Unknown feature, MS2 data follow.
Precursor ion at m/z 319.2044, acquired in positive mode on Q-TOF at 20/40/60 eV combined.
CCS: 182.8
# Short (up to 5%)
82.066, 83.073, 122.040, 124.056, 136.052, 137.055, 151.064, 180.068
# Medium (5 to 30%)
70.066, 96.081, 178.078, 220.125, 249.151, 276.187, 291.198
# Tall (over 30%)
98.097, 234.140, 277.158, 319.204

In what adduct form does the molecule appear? [M+H]+
Elemental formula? C16H23FN6
Which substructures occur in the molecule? tertiary amine; aniline nitrogen; benzene ring; piperidine; aryl fluoride
Can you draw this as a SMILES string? n1nc(-c2ccc(NC3CCN(C)CC3)cc2F)n(C(C)C)n1
